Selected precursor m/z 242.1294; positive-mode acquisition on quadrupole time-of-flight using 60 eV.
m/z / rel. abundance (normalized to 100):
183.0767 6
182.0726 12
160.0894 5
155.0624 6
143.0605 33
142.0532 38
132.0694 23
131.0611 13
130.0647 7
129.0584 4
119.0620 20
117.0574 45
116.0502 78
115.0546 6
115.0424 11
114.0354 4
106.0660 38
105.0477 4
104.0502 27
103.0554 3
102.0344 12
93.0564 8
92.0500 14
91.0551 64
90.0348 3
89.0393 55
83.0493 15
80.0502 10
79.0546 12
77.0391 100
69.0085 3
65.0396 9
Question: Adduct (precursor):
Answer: [M+H]+
Question: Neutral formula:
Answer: C14H15N3O
Question: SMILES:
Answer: CC1CC1C(=O)Nc1ccn(-c2ccccc2)n1
